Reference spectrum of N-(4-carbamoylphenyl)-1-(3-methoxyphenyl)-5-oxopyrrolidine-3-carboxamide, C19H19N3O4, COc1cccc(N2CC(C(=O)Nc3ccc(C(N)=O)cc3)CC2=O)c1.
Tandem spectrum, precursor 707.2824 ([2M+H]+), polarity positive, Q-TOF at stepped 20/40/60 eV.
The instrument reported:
big peaks, over 30%: m/z 354.1458	337.1180	136.0761
mid-size peaks, 5 to 30%: m/z 202.0499	137.0713
CCS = 200.6
